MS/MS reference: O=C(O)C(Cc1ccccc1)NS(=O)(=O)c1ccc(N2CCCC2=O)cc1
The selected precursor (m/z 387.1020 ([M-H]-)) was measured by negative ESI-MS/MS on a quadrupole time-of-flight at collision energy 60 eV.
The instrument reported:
160.0767 ... 1000 [C10H10NO-] / 239.0499 ... 293 / 175.0880 ... 196 / 176.0720 ... 120 / 224.0381 ... 112 [C10H10NO3S-] / 63.9624 ... 25 [O2S-] / 78.9721 ... 23 [HNO2S-] / 133.0415 ... 22
CCS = 197.3
